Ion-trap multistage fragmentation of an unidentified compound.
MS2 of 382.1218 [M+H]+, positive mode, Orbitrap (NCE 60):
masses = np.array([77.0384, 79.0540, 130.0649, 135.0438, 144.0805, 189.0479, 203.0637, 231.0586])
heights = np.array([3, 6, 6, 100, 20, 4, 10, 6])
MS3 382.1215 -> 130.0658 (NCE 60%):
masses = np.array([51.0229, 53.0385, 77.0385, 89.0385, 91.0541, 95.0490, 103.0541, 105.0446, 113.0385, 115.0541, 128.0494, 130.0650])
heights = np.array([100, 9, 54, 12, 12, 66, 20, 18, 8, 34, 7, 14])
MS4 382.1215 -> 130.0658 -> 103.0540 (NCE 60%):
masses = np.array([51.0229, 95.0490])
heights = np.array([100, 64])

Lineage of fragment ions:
C20H20N3O3S+ -(C11H12N2O3S)-> C9H8N+ -(CHN)-> C8H7+
Which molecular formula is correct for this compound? C20H19N3O3S
2D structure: Cc1ccccc1-n1ccnc1SCC(=O)NCc1ccc2c(c1)OCO2
